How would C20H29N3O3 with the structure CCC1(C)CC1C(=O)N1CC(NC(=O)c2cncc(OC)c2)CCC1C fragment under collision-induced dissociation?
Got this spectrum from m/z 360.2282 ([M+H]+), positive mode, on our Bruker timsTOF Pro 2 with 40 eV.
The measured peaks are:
large (> 30 %) at m/z 98.0973 [C6H12N+], 111.0813 [C7H11O+], 250.1553 [C13H20N3O2+].
medium (5–30 %) at m/z 69.0340 [C4H5O+], 81.0702 [C6H9+], 136.0404 [C7H6NO2+], 138.0557 [C7H8NO2+], 153.0669 [C7H9N2O2+], 233.1289 [C13H17N2O2+].
small (≤ 5 %) at m/z 83.0858 [C6H11+], 93.0706 [C7H9+], 108.0452 [C6H6NO+].
